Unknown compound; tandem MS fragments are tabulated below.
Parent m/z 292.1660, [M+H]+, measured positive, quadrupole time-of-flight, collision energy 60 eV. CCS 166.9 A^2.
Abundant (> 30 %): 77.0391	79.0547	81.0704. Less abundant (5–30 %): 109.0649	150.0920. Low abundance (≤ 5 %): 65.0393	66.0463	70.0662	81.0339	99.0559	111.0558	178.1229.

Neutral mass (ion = [M+H]+): 292.1660 - 1.0073 = 291.1587 Da.
Candidate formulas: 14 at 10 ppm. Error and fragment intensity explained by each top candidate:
C8H21N9OS -0.9 ppm, 100%
C15H21N3O3 +1.5 ppm, 100%
C9H22N7O2P +5.0 ppm, 100%
C8H18FN9O2 +6.8 ppm, 100%
C13H20F3N3O +9.9 ppm, 100%
Coverage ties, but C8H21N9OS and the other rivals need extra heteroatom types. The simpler C15H21N3O3 is right (+1.5 ppm; RDBE 7).
Observed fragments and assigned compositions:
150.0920 C9H12NO+, loss of C6H10N2O2
109.0649 C7H9O+, loss of C8H13N3O2
81.0704 C6H9+, loss of C9H13N3O3
79.0547 C6H7+, loss of C9H15N3O3
77.0391 C6H5+, loss of C9H17N3O3
Observed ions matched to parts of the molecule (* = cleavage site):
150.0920 *CC(*)NC(=O)C(C)=C1CCC1
109.0649 *C(=O)C(C)=C1CCC1
81.0704 *C(C)=C1CCC1
79.0547 *C(C)=C1CCC1
The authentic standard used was 2-cyclobutylidene-N-[(3S,4S)-4-[(1-methyl-1H-pyrazol-4-yl)oxy]oxolan-3-yl]propanamide, C15H21N3O3, SMILES CC(C(=O)NC1COCC1Oc1cnn(C)c1)=C1CCC1.
